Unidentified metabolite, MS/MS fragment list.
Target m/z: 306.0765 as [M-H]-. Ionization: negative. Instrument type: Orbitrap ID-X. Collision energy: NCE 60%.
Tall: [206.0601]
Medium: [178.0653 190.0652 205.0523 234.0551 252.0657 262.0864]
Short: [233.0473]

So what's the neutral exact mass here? 307.0845
Which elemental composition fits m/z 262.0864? C17H12NO2-
Assigned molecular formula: C18H13NO4
Which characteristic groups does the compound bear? carboxylic acid; benzene ring; pyridine
Deduced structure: O=C(O)c1cc(-c2ccc3c(c2)OCCO3)nc2ccccc12
